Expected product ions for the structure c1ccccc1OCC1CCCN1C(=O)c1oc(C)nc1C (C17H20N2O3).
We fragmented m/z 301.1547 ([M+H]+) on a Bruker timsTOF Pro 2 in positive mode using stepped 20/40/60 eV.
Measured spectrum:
           Peak m/z  relative abundance
=======================================
             84.082                   4
             96.045                  14
            110.061                   3
            124.040                  23
            165.103                   2
            204.103                  14
            207.113                  53
            301.155                 100
